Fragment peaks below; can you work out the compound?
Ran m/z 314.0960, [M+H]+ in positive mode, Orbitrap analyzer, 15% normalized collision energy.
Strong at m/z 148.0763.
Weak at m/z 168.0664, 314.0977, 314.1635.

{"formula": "C16H15N3O2S", "rdbe": "11", "name": "4-(DIMETHYLAMINO)-N-[3-(THIOPHEN-2-YL)-1,2-OXAZOL-5-YL]BENZAMIDE", "smiles": "CN(C)c1ccc(C(=O)Nc2cc(-c3cccs3)no2)cc1"}
